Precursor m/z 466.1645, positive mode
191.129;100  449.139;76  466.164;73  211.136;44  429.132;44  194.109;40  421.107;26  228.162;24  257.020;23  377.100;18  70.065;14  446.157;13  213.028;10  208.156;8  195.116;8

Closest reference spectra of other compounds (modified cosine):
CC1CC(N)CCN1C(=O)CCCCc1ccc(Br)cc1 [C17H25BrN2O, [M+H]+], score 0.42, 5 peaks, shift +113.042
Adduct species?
[M+H]+
Formula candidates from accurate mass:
C20H29ClFNO8 (+1.4 ppm), C15H33Cl2N5O5S (-1.6 ppm), C20H22F3N7OS (+2.9 ppm), C17H26F3N7OS2 (-4.3 ppm), C12H32N7O6PS2 (-4.5 ppm); 125 CHNOPSFCl formulas within 5 ppm
Formula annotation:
C20H22F3N7OS
Fragment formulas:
449.139 C20H20F3N6OS+; 429.132 C20H19F2N6OS+; 421.107 C18H16F3N6OS+; 377.100 C16H15F2N6OS+; 228.162 C10H19FN5+; 211.136 C10H16FN4+; 194.109 C10H13FN3+; 191.129 C10H15N4+
Substructures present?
amide; primary amine; benzene ring; pyrazole; thiazole; aryl fluoride
Q: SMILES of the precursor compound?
C1CC(N)C(F)CCN1c1c(NC(=O)c2nc(-c3c(F)cccc3F)sc2N)cnn1C
Instrument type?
Orbitrap ID-X
CE:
NCE 20
